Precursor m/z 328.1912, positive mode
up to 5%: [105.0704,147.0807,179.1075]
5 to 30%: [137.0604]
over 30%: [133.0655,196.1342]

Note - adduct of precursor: [M+H]+. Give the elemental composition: C20H25NO3. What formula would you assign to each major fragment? 196.1342 C11H18NO2+, 137.0604 C8H9O2+, 133.0655 C9H9O+. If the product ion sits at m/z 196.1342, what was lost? C9H8O. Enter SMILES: COc1ccc(CCC(C)NC2CCOc3ccccc32)cc1O. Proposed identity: 5-{3-[(3,4-dihydro-2H-1-benzopyran-4-yl)amino]butyl}-2-methoxyphenol. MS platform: Bruker timsTOF Pro 2. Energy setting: 20 eV. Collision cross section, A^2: 170.5.
